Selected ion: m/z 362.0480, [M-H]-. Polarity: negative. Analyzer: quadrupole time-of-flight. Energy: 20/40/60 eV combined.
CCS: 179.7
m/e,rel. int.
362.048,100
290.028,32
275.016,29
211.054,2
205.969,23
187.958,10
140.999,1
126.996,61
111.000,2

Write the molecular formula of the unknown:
C14H18ClNO6S
Top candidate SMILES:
CC(NS(=O)(=O)c1cc(Cl)ccc1OCC1CCOC1)C(=O)O
